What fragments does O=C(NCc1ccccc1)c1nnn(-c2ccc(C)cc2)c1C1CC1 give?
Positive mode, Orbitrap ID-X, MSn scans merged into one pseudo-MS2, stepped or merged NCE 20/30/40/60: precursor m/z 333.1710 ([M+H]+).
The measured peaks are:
65.0385  425 | 77.0385  93 | 91.0541  1000 | 95.0490  74 | 103.0541  82 | 130.0650  122 | 158.0600  318 | 158.0964  81 | 159.0916  190 | 170.0964  164 |
172.1121  97 | 333.1708  137
